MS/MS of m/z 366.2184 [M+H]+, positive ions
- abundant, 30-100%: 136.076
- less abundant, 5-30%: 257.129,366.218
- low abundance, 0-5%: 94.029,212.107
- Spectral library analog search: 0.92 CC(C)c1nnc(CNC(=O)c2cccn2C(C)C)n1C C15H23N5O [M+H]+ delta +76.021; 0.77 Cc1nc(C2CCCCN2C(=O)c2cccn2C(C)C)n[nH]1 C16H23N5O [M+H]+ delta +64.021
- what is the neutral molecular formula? C22H27N3O2
- Assign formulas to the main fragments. 257.129 C15H17N2O2+; 212.107 C14H14NO+; 136.076 C8H10NO+
- Elucidated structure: c1[nH]c2ccc(OC)cc2c1C1CCN(C(=O)c2cccn2C(C)C)CC1
- Which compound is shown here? 5-methoxy-3-{1-[1-(propan-2-yl)-1H-pyrrole-2-carbonyl]piperidin-4-yl}-1H-indole
- MS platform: Bruker timsTOF Pro 2
- Collision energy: 20 eV
- CCS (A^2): 193.3
